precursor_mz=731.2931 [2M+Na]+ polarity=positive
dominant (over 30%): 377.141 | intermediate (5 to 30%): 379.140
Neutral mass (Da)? 354.1514
Predicted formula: C19H22N4OS
Write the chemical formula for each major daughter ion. 377.141 C19H22N4NaOS+
MS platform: Bruker timsTOF Pro 2
Which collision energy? 20/40/60 eV combined
Collision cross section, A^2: 262.6
